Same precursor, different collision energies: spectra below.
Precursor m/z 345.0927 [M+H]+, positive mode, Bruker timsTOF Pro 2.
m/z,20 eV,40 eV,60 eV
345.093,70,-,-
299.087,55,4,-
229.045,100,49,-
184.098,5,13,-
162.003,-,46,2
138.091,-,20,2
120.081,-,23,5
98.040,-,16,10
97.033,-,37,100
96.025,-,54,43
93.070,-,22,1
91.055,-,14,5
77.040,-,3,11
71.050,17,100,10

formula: C14H17FN2O5S
smiles: O=C(O)C1C(C2CCCO2)CCN1S(=O)(=O)c1cncc(F)c1
